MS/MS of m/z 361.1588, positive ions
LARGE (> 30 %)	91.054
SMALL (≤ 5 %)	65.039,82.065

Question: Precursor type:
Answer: [M+H]+
Question: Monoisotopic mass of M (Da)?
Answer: 360.1508
Question: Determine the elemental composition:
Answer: C19H24N2O3S
Question: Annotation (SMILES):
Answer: COc1ccccc1S(=O)(=O)NC1CCN(Cc2ccccc2)CC1
Question: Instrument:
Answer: Bruker timsTOF Pro 2
Question: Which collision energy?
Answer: 60 eV
Question: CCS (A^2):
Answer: 181.8
